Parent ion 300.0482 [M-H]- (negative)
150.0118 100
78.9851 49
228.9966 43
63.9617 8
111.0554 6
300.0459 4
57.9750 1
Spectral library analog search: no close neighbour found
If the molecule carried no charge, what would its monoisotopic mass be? 301.0555
Formula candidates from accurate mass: C11H15N3O3S2 (0.0 ppm), C14H11F4NS (+2.1 ppm), C19H11NOS (-2.2 ppm); 24 CHNOPSFCl formulas within 5 ppm
From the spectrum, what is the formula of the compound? C11H15N3O3S2
What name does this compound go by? N-{2-METHYL-5-[5-(PROPAN-2-YL)-1,3,4-OXADIAZOL-2-YL]THIOPHEN-3-YL}METHANESULFONAMIDE
Connectivity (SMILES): Cc1sc(-c2nnc(C(C)C)o2)cc1NS(C)(=O)=O
MS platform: Orbitrap ID-X
Energy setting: 30% (normalized)
